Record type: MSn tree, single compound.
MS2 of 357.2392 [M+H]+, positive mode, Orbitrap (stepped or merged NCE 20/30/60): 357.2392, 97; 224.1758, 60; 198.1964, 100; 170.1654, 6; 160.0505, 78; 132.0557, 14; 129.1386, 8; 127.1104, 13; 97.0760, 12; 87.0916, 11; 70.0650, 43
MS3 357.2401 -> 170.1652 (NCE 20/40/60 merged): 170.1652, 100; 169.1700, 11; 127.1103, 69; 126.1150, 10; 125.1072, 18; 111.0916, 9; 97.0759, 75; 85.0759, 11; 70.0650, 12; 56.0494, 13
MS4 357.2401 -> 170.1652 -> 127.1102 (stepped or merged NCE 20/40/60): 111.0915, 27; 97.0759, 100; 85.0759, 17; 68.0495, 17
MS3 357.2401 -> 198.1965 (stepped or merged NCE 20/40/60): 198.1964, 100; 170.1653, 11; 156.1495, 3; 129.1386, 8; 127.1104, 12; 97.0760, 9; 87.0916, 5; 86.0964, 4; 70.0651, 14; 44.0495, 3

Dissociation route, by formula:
C19H29N6O+ -(C10H9N3O)-> C9H20N3+ -(C3H7)-> C6H13N3+
C19H29N6O+ -(C8H5N3O)-> C11H24N3+
{"formula": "C19H28N6O", "smiles": "CC(C)N1CCN(C2CCN(C(=O)Nc3cnn4ccccc34)C2)CC1"}
